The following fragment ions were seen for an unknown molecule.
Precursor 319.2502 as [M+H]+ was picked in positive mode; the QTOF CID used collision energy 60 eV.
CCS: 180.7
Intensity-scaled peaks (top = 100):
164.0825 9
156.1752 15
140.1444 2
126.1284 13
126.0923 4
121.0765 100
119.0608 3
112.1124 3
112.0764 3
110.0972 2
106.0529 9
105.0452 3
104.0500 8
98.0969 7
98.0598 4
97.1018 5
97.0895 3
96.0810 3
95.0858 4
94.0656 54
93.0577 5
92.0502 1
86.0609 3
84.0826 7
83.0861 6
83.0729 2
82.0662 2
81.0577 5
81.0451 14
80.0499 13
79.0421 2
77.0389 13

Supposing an [M+H]+ ion, M works out to 319.2502 - 1.0073 = 318.2429 Da.
How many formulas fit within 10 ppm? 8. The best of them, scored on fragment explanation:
C16H35N2O2P -2.2 ppm, 23%
C18H30N4O +3.0 ppm, 92%
C11H27FN10 +7.9 ppm, 49%
The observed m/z 164.0825 matches C8H10N3O+, which is contained in C18H30N4O and absent from C11H27FN10.
The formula C18H30N4O best accounts for the observed fragments, at +3.0 ppm and RDBE 6.
Fragment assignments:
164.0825 C8H10N3O+, loss of C10H21N
156.1752 C10H22N+, loss of C8H9N3O
126.1284 C8H16N+, loss of C10H15N3O
121.0765 C7H9N2+, loss of C11H22N2O
106.0529 C6H6N2+, loss of C12H25N2O
104.0500 C7H6N+, loss of C11H25N3O
94.0656 C6H8N+, loss of C12H23N3O
81.0451 C4H5N2+, loss of C14H26N2O
80.0499 C5H6N+, loss of C13H25N3O
Bond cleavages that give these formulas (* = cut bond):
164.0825 *C(=O)NC1CCc2[nH]ncc2C1
156.1752 *N1CCCC(CC)(CC)CC1
121.0765 *C1CCc2[nH]ncc2C1
106.0529 *CCc1[nH]ncc1C*
Answer: 4,4-diethyl-N-(4,5,6,7-tetrahydro-1H-indazol-5-yl)azepane-1-carboxamide; C18H30N4O; C1CCN(C(=O)NC2CCc3[nH]ncc3C2)CCC1(CC)CC
No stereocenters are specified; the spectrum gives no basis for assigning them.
